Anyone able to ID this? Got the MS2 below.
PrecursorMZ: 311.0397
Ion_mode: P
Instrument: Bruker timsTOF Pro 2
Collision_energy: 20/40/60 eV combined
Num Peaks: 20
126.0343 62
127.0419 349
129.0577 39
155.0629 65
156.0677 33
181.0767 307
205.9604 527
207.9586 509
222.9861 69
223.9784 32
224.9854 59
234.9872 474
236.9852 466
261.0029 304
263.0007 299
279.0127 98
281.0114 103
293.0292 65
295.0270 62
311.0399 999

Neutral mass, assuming [M+H]+: 311.0397 - 1.0073 = 310.0324 Da.
Elemental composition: C13H15BrN2O2, +2.4 ppm, RDBE 7.
MS2 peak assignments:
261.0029 C12H10BrN2+, loss of CH6O2
234.9872 C10H8BrN2+, loss of C3H8O2
205.9604 C9H5BrN+, loss of C4H11NO2
181.0767 C12H9N2+, loss of CH7BrO2
127.0419 C9H5N+, loss of C4H11BrNO2
Note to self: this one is COCC(O)CNc1ccc2cccc(Br)c2n1, C13H15BrN2O2.
Note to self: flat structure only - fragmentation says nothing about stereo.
